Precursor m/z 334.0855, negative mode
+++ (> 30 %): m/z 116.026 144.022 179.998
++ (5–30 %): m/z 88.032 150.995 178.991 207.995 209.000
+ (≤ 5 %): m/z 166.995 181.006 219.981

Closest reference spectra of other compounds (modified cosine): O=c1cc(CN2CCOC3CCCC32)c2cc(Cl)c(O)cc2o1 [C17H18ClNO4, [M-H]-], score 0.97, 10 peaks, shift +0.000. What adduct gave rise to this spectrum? [M-H]-. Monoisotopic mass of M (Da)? 335.0924. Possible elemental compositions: C9H20Cl2FN5O3 (+0.2 ppm), C17H18ClNO4 (+1.0 ppm), C10H14F5N3O4 (+7.0 ppm); 78 CHNOPSFCl formulas within 10 ppm. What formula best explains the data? C17H18ClNO4. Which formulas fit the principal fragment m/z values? 209.000 C10H6ClO3-; 181.006 C9H6ClO2-; 179.998 C9H5ClO2-; 178.991 C9H4ClO2-; 150.995 C8H4ClO-. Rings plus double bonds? 9. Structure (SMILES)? O=c1cc(CN2CCOCC3(CC3)C2)c2cc(Cl)c(O)cc2o1. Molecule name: 6-chloro-7-hydroxy-4-({5-oxa-8-azaspiro[2.6]nonan-8-yl}methyl)-2H-chromen-2-one. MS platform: Bruker timsTOF Pro 2. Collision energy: 60 eV. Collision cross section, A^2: 178.6.
